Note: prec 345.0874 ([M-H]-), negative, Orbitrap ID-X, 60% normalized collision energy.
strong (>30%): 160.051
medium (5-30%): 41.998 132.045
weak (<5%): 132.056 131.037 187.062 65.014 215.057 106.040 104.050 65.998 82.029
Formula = C15H15ClN6O2
Smiles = CCn1cc(Cl)c(C(=O)N2CCc3nc4cc[nH]n4c(=O)c3C2)n1
